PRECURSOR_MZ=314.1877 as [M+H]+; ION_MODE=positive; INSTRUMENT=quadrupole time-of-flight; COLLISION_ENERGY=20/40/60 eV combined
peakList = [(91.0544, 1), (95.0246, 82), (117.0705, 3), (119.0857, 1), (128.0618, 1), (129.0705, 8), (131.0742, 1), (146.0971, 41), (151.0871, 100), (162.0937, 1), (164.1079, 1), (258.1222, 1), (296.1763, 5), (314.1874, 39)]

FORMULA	C18H23N3O2
FRAGMENTS	296.1763 C18H22N3O+; 151.0871 C8H11N2O+; 146.0971 C10H12N+; 129.0705 C10H9+; 117.0705 C9H9+; 95.0246 C4H3N2O+
SMILES	CC(C)Cn1cc(C(=O)N2CCc3ccccc3C2CO)cn1
